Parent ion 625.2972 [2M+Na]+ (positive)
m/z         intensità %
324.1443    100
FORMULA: C15H19N5O2
FRAGMENTS: 324.1443 C15H19N5NaO2+
INSTRUMENT: Bruker timsTOF Pro 2
COLLISION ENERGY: 40 eV
CCS: 248.6
